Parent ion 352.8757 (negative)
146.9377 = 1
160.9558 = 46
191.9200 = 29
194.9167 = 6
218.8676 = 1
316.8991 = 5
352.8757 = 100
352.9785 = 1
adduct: [M-H]-
formula: C12H6Cl4O2S
class: Organosulfur compounds > Thioethers > Aryl thioethers
smiles: c1c(Cl)cc(Sc2cc(Cl)cc(Cl)c2O)c(O)c1Cl
name: bithionol
instrument: Orbitrap ID-X
collision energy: 20% (normalized)
